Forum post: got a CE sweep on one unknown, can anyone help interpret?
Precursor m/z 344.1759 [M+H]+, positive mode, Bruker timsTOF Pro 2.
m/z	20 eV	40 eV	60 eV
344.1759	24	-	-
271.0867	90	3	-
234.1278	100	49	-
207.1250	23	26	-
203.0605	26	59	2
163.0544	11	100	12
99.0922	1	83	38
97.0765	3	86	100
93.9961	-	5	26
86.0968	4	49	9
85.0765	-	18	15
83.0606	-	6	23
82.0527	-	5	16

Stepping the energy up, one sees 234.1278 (C9H20N3O2S+) lose its lead to 97.0765 (C5H9N2+).
- Suggest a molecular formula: C14H25N5O3S
- Give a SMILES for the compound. CC(C)N(C)S(=O)(=O)N1CCN(Cc2noc(C3CC3)n2)CC1
